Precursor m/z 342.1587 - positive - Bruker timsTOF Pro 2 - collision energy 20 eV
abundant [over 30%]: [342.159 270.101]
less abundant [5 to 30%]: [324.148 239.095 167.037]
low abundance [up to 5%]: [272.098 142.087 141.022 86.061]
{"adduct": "[M+H]+", "formula": "C16H24ClN3O3", "groups": "amide, aniline nitrogen, pyridine, morpholine, aryl chloride", "smiles": "CN(C)C(=O)COCC1CN(c2ncccc2Cl)CC(C)(C)O1"}
